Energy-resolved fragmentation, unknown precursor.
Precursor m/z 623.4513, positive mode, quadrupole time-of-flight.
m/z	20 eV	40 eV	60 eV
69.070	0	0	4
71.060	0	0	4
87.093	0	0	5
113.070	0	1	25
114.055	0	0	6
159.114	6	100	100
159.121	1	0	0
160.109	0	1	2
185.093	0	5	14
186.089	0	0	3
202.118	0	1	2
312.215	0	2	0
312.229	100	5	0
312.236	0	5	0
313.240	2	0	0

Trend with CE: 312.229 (C16H30N3O3+) dominant early, 159.114 (C7H15N2O2+) dominant late.
Adduct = [2M+H]+
Fragments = 312.229 C16H30N3O3+, 185.093 C8H13N2O3+, 159.114 C7H15N2O2+, 113.070 C5H9N2O+
Formula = C16H29N3O3
Smiles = CCOC(=O)N1CCN(C(=O)NC2CCC(C)CC2C)CC1
